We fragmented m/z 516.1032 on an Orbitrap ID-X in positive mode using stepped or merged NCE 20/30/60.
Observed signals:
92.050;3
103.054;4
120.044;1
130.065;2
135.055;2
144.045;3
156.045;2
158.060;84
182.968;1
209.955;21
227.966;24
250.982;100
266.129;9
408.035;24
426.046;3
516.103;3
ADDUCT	[M+H]+
NEUTRAL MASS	515.0957
PRECURSOR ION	C26H23BrN5O2+
FRAGMENTS	408.035 C20H15BrN3O2+, 266.129 C16H16N3O+, 250.982 C10H8BrN2O+, 158.060 C10H8NO+
FORMULA	C26H22BrN5O2
RDBE	18
GROUPS	amide, aniline nitrogen, benzene ring, pyridine, pyrimidine, aryl bromide, alkyne
SMILES	C#CCN(Cc1cc2c(=O)nc(C)[nH]c2cc1Br)c1ccc(C(=O)NCc2cccnc2)cc1
